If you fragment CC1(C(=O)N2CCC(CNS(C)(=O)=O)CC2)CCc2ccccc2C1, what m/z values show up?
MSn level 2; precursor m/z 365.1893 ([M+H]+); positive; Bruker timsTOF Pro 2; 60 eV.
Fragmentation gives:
mz,intensity,formula
91.055,428,C7H7+
98.097,67,C6H12N+
103.055,56,C8H7+
105.071,256,C8H9+
115.055,165,C9H7+
116.062,106,C9H8+
117.071,714,C9H9+
128.063,60,C10H8+
129.071,121,C10H9+
130.078,285,C10H10+
143.086,167,C11H11+
145.102,999,C11H13+
